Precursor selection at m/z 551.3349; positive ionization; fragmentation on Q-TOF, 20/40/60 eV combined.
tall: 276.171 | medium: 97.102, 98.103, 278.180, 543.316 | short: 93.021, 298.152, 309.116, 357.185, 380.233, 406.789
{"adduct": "[2M+H]+", "formula": "C15H21N3O2", "fragments": "276.171 C15H22N3O2+; 97.102 C7H13+", "smiles": "CCCc1nc(-c2noc(C3CCCC3(C)C)n2)co1"}
